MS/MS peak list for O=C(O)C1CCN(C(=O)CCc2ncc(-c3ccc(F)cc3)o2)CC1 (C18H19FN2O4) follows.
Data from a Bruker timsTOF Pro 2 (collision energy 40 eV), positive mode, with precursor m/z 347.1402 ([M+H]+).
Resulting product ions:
Moderate: 87.0924; 135.0612; 190.0667; 203.1185. Major: 121.0454; 176.0512; 218.0622.
